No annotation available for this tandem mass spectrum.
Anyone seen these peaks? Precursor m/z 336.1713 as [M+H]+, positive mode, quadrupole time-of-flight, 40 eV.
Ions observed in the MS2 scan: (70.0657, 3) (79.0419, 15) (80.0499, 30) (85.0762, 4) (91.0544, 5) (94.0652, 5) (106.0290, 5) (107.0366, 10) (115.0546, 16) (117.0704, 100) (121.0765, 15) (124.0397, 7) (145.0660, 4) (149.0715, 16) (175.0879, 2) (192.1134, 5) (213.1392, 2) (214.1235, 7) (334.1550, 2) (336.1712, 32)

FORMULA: C20H21N3O2
SMILES: O=C(c1ccncc1)N1CCN(C(=O)C2(c3ccccc3)CC2)CC1
